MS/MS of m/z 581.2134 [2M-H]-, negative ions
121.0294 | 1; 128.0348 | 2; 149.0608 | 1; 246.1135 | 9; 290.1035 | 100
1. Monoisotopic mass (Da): 291.1107
2. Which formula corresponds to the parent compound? C15H17NO5
3. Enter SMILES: O=C(O)C1CC1C(=O)NCCc1ccc2c(c1)OCCO2
4. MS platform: Bruker timsTOF Pro 2
5. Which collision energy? 40 eV
6. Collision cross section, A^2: 225.5
